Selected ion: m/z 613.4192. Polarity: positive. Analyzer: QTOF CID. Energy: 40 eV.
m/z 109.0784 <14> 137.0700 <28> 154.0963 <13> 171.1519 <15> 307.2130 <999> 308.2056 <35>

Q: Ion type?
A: [2M+H]+
Q: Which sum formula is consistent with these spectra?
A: C16H26N4O2
Q: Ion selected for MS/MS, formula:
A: C32H53N8O4+
Q: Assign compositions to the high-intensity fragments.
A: 307.2130 C16H27N4O2+
Q: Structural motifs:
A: amide; lactam; pyrazole
Q: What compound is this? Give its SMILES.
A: Cc1n[nH]c(C)c1CC(=O)NC1CCC(=O)NC1C(C)(C)C
Q: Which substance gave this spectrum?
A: N-[(2S,3R)-2-tert-butyl-6-oxopiperidin-3-yl]-2-(3,5-dimethyl-1H-pyrazol-4-yl)acetamide
